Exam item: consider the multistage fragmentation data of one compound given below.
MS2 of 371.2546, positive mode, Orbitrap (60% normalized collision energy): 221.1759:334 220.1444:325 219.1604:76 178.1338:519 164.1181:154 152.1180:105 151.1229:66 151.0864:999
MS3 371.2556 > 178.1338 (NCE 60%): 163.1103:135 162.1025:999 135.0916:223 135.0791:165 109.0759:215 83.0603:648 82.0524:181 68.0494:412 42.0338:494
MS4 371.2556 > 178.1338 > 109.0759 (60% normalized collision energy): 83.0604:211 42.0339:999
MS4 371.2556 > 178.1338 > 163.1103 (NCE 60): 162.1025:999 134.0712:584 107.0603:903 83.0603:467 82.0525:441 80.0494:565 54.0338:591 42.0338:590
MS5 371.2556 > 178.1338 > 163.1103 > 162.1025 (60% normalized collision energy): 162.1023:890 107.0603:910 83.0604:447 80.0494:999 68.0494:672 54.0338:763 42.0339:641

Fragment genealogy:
C20H31N6O+ -(C10H15N3O)-> C10H16N3+ -(C4H7N)-> C6H9N2+
C20H31N6O+ -(C10H15N3O)-> C10H16N3+ -(CH3)-> C9H13N3+ -(H)-> C9H12N3+
Question: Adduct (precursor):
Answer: [M+H]+
Question: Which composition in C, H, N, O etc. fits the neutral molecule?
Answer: C20H30N6O
Question: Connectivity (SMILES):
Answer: Cc1cc(N2CCN(C(=O)c3cn[nH]c3C(C)(C)C)CC2)nc(C(C)C)n1
